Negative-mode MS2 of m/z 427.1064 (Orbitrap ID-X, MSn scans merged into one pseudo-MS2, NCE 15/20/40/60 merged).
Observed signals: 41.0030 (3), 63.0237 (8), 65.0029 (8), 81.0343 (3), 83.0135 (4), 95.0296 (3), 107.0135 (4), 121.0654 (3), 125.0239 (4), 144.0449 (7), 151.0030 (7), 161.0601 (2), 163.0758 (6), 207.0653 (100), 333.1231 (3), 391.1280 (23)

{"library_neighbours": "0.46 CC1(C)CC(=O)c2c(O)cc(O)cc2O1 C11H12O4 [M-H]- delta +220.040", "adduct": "[M+Cl]-", "neutral_mass": "392.1372", "formula": "C22H20N2O5", "fragments": "207.0653 C11H11O4-; 163.0758 C10H11O2-; 151.0030 C7H3O4-; 65.0029 C4HO-; 63.0237 C5H3-", "smiles": "CC1(C)CC(=O)c2c(O)cc(OCC(=O)Nc3cccc4ncccc34)cc2O1", "name": "2-[(5-hydroxy-2,2-dimethyl-4-oxo-3,4-dihydro-2H-chromen-7-yl)oxy]-N-(5-quinolinyl)acetamide"}
